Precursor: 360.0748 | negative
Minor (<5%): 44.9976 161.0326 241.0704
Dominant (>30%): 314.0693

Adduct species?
[M+HCOO]-
Formulas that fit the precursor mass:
C12H12F3N5S (+0.1 ppm), C7H15F5N3O3P (-1.7 ppm), C9H19ClFN5S2 (+3.7 ppm), C11H11F2N5O4 (-4.2 ppm); 28 CHNOPSFCl formulas within 5 ppm
What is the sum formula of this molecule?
C12H12F3N5S
Groups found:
pyridine, trifluoromethyl
Molecular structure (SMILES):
Cc1nnc(N2CC(Nc3ccc(C(F)(F)F)cn3)C2)s1
Which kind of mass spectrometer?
Orbitrap ID-X
Which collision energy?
NCE 20
